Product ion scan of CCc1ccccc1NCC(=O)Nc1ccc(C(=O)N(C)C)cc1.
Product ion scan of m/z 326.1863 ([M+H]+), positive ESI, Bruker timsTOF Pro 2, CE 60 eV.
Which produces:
- s, >30%: 119.0733 / 118.0655 / 120.0448
- m, 5-30%: 92.0498 / 134.0968 / 72.0442 / 132.0452
- w, <5%: 104.0500 / 91.0547 / 106.0652 / 160.0395 / 65.0385 / 77.0384
CCS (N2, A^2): 191.0
